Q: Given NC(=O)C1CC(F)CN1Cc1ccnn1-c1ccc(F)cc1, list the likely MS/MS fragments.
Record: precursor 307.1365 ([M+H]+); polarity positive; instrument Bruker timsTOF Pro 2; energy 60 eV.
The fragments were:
148.0563 [100] 135.0486 [39] 101.0392 [39] 128.0503 [25] 121.0454 [20] 146.0447 [14] 108.0375 [9] 174.0593 [7] 75.0238 [7] 129.0477 [6](C5H6FN2O+) 155.0612 [5] 173.0516 [5]
Ion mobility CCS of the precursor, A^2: 164.8
